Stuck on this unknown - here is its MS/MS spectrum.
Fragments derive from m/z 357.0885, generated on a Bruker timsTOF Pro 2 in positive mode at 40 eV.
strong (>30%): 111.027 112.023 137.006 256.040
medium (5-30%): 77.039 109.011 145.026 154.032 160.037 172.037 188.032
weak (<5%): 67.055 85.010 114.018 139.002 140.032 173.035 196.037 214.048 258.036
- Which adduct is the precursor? [M+H]+
- Elemental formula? C16H15F3N2O2S
- What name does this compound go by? 3-acetamido-3-(thiophen-2-yl)-N-[3-(trifluoromethyl)phenyl]propanamide
- Proposed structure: CC(=O)NC(CC(=O)Nc1cccc(C(F)(F)F)c1)c1cccs1
